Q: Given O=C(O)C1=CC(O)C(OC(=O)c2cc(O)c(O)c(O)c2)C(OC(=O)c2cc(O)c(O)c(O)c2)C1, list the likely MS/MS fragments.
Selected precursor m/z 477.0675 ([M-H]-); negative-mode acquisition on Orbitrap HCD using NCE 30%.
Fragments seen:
125.0244 8
137.0245 4
155.0350 2
168.0063 4
169.0140 100
201.0552 3
289.0339 3
325.0545 4
